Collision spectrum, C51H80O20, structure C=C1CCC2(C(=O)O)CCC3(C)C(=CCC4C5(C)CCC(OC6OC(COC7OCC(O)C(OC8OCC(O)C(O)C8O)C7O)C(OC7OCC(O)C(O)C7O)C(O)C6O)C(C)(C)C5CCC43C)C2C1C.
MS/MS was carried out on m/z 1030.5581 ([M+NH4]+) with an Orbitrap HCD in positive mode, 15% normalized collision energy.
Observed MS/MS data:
strong (>30%): 295.1027 [C11H19O9+] 265.0918 [C10H17O8+] 427.1452
medium (5-30%): 437.3417 [C30H45O2+] 229.0708 [C10H13O6+] 211.0604 115.0388 [C5H7O3+] 259.0814 [C11H15O7+] 97.0282 [C5H5O2+] 455.3529 [C30H47O3+] 391.1235 247.0813 [C10H15O7+]
